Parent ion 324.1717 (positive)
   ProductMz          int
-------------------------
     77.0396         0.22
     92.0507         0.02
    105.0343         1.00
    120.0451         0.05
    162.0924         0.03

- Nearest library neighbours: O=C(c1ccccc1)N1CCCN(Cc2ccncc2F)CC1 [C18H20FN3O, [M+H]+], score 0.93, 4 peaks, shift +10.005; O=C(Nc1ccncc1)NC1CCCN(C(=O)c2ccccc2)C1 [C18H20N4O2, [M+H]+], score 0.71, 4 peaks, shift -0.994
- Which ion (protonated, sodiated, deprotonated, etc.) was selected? [M+H]+
- Deduce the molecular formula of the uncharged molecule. C19H21N3O2
- IHD? 11
- Groups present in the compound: amide, benzene ring, pyridine
- Annotation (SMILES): O=C(Cc1cccnc1)N1CCCN(C(=O)c2ccccc2)CC1
- Instrument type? Bruker timsTOF Pro 2
- Energy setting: 40 eV
- CCS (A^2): 172.2
